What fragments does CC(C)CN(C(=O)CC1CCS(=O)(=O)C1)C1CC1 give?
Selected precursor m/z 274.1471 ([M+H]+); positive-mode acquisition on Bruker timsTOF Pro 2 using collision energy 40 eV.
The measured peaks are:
133.0327 100 C5H9O2S+
180.1391 84 C11H18NO+
114.1286 68 C7H16N+
124.0768 42 C7H10NO+
161.0271 18 C6H9O3S+
83.0729 12 C5H9N+
67.0551 12 C5H7+
84.0451 9 C4H6NO+
81.0339 9 C5H5O+
CCS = 160.7
